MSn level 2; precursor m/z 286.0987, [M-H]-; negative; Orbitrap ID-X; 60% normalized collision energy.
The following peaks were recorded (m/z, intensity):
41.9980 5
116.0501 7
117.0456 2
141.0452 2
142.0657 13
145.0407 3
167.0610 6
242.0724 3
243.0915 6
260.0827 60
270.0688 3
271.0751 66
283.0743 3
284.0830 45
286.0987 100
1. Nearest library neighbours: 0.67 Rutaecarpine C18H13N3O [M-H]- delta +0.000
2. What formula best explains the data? C18H13N3O
3. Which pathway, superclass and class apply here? Alkaloids; Tryptophan alkaloids; Carboline alkaloids
4. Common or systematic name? Parvine
5. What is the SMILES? O=c1c2cnccc2cc2n1CCc1c-2[nH]c2ccccc12
6. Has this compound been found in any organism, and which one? Sarcocephalus latifolius, Sarcocephalus pobeguinii, Nauclea parva, Nauclea orientalis
